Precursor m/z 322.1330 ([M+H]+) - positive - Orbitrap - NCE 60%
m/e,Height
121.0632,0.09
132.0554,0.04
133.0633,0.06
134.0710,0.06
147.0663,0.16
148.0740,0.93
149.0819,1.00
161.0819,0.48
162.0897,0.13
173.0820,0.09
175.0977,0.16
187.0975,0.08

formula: C14H19N5O2S
name: 1-(cyclopropanesulfonyl)-4-{7-methyl-7H-pyrrolo[2,3-d]pyrimidin-4-yl}piperazine
smiles: N1(S(=O)(=O)C2CC2)CCN(c2ncnc3c2ccn3C)CC1
